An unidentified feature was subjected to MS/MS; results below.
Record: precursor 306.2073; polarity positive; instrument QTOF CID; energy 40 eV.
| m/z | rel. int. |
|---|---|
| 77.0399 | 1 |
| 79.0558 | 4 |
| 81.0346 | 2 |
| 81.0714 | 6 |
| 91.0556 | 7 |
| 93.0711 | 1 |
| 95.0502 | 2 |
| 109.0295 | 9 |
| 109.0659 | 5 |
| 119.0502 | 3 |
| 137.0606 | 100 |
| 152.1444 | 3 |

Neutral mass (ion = [M+H]+): 306.2073 - 1.0073 = 305.2000 Da.
The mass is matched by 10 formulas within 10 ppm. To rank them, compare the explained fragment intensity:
C18H27NO3 +3.0 ppm, 100%
C11H27N7OS +0.8 ppm, 86%
C13H28ClN5O +5.8 ppm, 83%
C11H24FN7O2 +8.1 ppm, 16%
C13H25F2N5O -8.8 ppm, 16%
C18H27NO3 accounts for the largest share of fragment intensity and is selected (+3.0 ppm, RDBE 6).
Major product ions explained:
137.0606 C8H9O2+, loss of C10H19NO
119.0502 C8H7O+, loss of C10H21NO2
109.0659 C7H9O+, loss of C11H19NO2
109.0295 C6H5O2+, loss of C12H23NO
91.0556 C7H7+, loss of C11H21NO3
81.0714 C6H9+, loss of C12H19NO3
79.0558 C6H7+, loss of C12H21NO3
Here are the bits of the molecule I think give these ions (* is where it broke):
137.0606 *C(=O)c1ccoc1CCC
109.0659 *c1ccoc1CCC
109.0295 *Cc1occc1C(*)=O
81.0714 *C1CCCCC1*
Record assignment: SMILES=CCCc1occc1C(=O)N1CCCC1C1CCCCC1O; formula=C18H27NO3
